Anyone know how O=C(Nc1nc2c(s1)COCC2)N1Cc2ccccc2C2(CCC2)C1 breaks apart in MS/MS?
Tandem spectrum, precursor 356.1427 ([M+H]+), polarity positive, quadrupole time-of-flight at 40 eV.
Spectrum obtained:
>30%: m/z 129.0702 [C10H9+]	183.0226 [C7H7N2O2S+]
5-30%: m/z 91.0546 [C7H7+]	115.0546 [C9H7+]	142.0781 [C11H10+]	153.0119 [C6H5N2OS+]	157.1014 [C12H13+]	174.1282 [C12H16N+]
